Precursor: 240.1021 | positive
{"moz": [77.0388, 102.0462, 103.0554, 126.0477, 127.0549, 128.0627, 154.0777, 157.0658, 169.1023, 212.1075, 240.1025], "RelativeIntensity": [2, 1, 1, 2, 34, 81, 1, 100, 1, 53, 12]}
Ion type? [M+H-NH3]+
Which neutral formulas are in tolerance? C15H16N2O2 (+0.8 ppm), C9H22Cl2N4 (-3.0 ppm), C12H20ClF3 (+3.2 ppm), C9H18F2N2O4 (-8.2 ppm); 18 CHNOPSFCl formulas within 10 ppm
From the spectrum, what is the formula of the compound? C15H16N2O2
Exercise: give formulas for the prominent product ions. 212.1075 C14H14NO+, 157.0658 C11H9O+, 128.0627 C10H8+
Can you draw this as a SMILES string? NC(=O)C1(NC(=O)c2ccc3c(c2)CCC=C3)CC1
So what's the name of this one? N-(1-carbamoylcyclopropyl)-7,8-dihydronaphthalene-2-carboxamide
Instrument: Bruker timsTOF Pro 2
Which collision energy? 20/40/60 eV combined
Collision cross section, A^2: 155.2
